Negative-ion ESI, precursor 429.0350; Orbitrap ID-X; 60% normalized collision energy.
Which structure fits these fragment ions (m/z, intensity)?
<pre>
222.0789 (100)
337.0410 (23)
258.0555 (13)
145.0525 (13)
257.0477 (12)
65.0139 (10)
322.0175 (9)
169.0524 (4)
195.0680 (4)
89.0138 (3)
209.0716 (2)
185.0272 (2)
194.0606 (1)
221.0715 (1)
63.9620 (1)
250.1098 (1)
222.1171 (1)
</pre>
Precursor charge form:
[M-H]-
Mass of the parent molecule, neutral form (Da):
430.0424
Any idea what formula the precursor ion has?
C17H18ClN2O5S2-
Key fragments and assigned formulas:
337.0410 C15H14ClN2O3S-
m/z 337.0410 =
C15H14ClN2O3S-
Interpret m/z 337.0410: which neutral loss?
C2H4O2S
Identify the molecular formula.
C17H19ClN2O5S2
Compute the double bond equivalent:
9
Anyone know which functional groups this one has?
methoxy; aniline nitrogen; sulfonamide; benzene ring; aryl chloride
Q: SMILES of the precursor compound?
COc1ccc(S(=O)(=O)Nc2ccc(Cl)c(N3CCCS3(=O)=O)c2)cc1C
